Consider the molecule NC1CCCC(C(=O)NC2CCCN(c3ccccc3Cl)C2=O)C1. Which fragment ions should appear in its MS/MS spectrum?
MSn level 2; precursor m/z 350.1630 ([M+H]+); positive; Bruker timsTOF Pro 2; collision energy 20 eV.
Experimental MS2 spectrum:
225.0797 (100) "C11H14ClN2O+"
333.1372 (37) "C18H22ClN2O2+"
350.1634 (50) "C18H25ClN3O2+"
CCS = 180.5
